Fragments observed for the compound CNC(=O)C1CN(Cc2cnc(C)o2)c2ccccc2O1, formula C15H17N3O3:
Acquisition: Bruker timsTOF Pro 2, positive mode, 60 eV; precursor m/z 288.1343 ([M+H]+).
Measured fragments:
large [30-100%]: 96.045 | medium [5-30%]: 104.050 / 106.065 / 117.058 / 120.045 / 133.053 / 134.060 / 162.056
